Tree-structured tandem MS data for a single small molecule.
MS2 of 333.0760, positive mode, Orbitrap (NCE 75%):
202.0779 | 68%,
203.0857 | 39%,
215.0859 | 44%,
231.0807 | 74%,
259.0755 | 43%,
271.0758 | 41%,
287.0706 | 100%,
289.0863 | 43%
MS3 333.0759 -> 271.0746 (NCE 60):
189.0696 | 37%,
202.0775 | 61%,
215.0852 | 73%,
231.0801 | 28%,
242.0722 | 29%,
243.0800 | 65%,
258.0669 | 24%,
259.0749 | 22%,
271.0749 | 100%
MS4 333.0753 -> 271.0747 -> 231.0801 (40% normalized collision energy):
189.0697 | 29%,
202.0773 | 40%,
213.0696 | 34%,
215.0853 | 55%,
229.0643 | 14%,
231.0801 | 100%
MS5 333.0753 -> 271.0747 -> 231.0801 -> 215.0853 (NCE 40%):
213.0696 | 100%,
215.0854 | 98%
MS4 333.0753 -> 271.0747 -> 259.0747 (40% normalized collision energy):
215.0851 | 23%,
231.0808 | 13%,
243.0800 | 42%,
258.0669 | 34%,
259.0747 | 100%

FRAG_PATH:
C20H13O5+ -(CH2O3)-> C19H11O2+ -(C2O)-> C17H11O+ -(O)-> C17H11+
C20H13O5+ -(CH2O3)-> C19H11O2+ -(C)-> C18H11O2+
{"adduct": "[M+H]+", "formula": "C20H12O5", "name": "fluorescein", "smiles": "O=C1OC2(c3ccc(O)cc3Oc3cc(O)ccc32)c2ccccc21"}
